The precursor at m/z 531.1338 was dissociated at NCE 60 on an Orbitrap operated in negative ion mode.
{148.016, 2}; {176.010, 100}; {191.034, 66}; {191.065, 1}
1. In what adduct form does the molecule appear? [M+HCOO]-
2. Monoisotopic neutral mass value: 486.1373
3. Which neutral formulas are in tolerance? C31H22ClF3 (-1.3 ppm), C34H18N2O2 (-2.5 ppm), C21H26O13 (-3.6 ppm), C18H29ClF2N4O3S2 (+3.8 ppm); 215 CHNOPSFCl formulas within 5 ppm
4. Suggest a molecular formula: C21H26O13
5. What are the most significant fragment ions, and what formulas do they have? 191.034 C10H7O4-; 176.010 C9H4O4-
6. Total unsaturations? 9
7. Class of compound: Phenylpropanoids and polyketides / Coumarins and derivatives
8. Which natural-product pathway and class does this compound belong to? Shikimates and Phenylpropanoids / Coumarins / Simple coumarins
9. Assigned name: Fabiatrin
10. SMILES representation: c1(=O)ccc2cc(OC)c(OC3OC(COC4OCC(O)C(O)C4O)C(O)C(O)C3O)cc2o1
11. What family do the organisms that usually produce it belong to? Asteraceae
